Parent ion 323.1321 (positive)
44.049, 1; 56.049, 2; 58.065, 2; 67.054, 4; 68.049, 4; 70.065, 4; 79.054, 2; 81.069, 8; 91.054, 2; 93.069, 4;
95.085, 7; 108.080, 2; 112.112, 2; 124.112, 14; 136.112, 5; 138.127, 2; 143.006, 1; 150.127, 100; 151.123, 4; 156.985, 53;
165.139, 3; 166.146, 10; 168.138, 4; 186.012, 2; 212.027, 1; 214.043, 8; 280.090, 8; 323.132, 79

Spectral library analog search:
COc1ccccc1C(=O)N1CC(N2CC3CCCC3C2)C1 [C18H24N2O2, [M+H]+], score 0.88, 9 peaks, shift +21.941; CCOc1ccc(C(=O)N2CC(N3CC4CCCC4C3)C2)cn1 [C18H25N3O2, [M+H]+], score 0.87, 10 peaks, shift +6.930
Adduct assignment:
[M+H]+
exact_mass_neutral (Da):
322.1248
Which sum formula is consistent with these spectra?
C17H20ClFN2O
Which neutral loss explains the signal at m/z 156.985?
C10H18N2
Which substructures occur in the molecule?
amide, tertiary amine, benzene ring, pyrrolidine, aryl fluoride, aryl chloride
Identify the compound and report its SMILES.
O=C(c1ccc(F)cc1Cl)N1CC(N2CC3CCCC3C2)C1
Which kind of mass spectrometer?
Orbitrap ID-X
Energy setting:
NCE 20/30/60 merged
